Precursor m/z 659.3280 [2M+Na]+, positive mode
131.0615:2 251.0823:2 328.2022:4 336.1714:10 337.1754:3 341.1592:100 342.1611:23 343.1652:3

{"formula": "C16H22N4O3", "fragments": "341.1592 C16H22N4NaO3+", "groups": "amide, urea, pyridine, piperidine", "smiles": "CCOc1ccc(C(=O)N2CCCC(N3CCNC3=O)C2)cn1", "instrument": "Bruker timsTOF Pro 2", "collision_energy": "stepped 20/40/60 eV", "ccs": "257.2"}
